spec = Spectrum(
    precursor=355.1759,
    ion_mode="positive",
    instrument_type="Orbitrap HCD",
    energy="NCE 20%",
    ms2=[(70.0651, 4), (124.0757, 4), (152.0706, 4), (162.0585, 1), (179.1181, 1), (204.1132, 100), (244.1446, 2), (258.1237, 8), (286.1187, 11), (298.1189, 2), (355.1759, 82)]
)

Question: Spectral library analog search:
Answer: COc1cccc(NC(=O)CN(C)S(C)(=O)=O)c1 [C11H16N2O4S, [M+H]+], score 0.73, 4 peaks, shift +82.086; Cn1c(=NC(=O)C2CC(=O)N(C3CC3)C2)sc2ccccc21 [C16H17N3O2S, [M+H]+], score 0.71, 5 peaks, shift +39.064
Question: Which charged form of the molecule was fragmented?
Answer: [M+H]+
Question: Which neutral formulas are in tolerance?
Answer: C19H22N4O3 (-1.6 ppm), C14H22F4N4O2 (+2.1 ppm), C19H25ClF2N2 (+3.4 ppm); 28 CHNOPSFCl formulas within 5 ppm
Question: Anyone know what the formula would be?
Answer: C19H22N4O3
Question: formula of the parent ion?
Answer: C19H23N4O3+
Question: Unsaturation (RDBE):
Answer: 11
Question: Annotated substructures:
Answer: lactam, pyridine
Question: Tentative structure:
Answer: CC1CCCc2cc(-c3noc(C4CC(=O)N(C5CC5)C4)n3)c(=O)[nH]c21
